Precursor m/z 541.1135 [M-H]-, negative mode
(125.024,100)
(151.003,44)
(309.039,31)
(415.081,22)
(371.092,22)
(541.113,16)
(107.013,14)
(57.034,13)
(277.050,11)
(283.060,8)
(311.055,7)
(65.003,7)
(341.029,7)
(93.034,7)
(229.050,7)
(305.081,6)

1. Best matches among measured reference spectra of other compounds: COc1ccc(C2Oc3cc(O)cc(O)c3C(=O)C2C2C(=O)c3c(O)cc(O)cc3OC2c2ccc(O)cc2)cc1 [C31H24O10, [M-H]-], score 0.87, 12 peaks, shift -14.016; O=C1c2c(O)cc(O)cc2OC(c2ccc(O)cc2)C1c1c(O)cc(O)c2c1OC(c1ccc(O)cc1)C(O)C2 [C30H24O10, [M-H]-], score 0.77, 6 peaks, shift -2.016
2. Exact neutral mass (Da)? 542.1213
3. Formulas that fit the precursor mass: C30H22O10 (-1.0 ppm), C27H25ClF5O2P (+1.3 ppm), C15H29ClF6N4O4S2 (-2.8 ppm), C24H26ClF3N4OS2 (+3.5 ppm), C14H30Cl2F5N6O2PS (+4.1 ppm); 352 CHNOPSFCl formulas within 5 ppm
4. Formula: C30H22O10
5. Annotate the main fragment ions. 415.081 C24H15O7-, 371.092 C23H15O5-, 309.039 C17H9O6-, 151.003 C7H3O4-, 125.024 C6H5O3-
6. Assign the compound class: Phenylpropanoids and polyketides > Flavonoids > Biflavonoids and polyflavonoids
7. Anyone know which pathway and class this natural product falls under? Shikimates and Phenylpropanoids; Flavonoids
8. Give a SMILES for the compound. O=C1c2c(O)cc(O)cc2OC(c2ccc(O)cc2)C1C1C(=O)c2c(O)cc(O)cc2OC1c1ccc(O)cc1
9. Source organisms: Stellera chamaejasme, Wikstroemia sikokiana, Diphysa robinioides and others
10. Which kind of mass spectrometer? Orbitrap ID-X
11. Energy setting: NCE 20/30/60 merged
